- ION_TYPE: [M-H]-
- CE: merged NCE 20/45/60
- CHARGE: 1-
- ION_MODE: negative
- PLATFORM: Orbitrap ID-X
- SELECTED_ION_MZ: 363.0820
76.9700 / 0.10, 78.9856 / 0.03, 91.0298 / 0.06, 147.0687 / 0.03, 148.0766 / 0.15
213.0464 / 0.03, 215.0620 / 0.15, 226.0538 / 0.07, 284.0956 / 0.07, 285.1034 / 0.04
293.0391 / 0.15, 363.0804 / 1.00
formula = C17H17FN2O4S
smiles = S(C)(=O)(=O)Nc1ccc2c(c1)OC(C)(C)C(=O)N2c1ccc(F)cc1
